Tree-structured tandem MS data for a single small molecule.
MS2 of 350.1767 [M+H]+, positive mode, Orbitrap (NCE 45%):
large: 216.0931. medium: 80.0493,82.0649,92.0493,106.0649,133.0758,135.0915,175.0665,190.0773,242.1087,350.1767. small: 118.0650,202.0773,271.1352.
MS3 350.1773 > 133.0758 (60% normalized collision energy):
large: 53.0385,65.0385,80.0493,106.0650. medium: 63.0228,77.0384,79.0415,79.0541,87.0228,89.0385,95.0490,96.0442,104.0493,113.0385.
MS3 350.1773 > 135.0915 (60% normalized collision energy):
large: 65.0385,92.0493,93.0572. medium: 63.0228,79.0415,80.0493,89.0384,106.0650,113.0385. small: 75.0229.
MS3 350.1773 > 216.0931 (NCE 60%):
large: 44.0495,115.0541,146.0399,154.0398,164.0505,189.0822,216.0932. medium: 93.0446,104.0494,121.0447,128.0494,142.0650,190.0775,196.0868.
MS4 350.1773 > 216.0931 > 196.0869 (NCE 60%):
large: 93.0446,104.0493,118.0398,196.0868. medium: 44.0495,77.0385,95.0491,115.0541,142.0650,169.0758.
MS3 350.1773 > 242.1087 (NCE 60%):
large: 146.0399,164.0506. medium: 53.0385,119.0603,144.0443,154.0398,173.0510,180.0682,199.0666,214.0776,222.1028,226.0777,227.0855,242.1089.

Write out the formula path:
C20H21FN5+ -(C12H12FN3)-> C8H9N2+
C20H21FN5+ -(C12H10FN3)-> C8H11N2+
C20H21FN5+ -(C8H10N2)-> C12H11FN3+ -(FH)-> C12H10N3+
C20H21FN5+ -(C6H8N2)-> C14H13FN3+
FORMULA	C20H20FN5
SMILES	Fc1c(-c2ccccc2)ncnc1N1CCN(Cc2ccncc2)CC1
